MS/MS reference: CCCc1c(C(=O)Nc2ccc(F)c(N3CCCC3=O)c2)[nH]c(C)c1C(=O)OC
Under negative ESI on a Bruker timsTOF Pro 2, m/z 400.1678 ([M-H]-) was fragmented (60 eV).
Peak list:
92.0511  428 <C6H6N->
106.0669  462
121.0534  260 <C7H7NO->
150.0565  513 <C8H8NO2->
165.0805  478
180.1036  943
193.0791  1000 <C10H10FN2O->
312.1169  551 <C17H15FN3O2->
